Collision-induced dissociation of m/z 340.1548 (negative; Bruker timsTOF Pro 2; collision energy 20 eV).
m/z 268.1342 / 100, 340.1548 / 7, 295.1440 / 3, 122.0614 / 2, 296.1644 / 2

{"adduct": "[M-H]-", "neutral_mass": "341.1627", "formula": "C20H23NO4", "precursor_ion": "C20H22NO4-", "smiles": "c1cc(C(C)C(=O)Nc2ccc(C)c(OC(C)C(=O)O)c2)ccc1C"}
